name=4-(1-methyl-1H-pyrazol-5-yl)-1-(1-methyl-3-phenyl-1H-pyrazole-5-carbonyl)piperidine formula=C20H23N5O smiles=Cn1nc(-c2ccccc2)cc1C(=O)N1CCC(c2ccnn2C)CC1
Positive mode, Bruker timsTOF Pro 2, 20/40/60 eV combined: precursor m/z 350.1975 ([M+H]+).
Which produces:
95.0609:14 116.0501:28 121.0765:9 157.0765:7 164.0823:5 185.0716:98 192.1138:7 350.1986:100
Ion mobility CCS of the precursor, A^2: 196.2
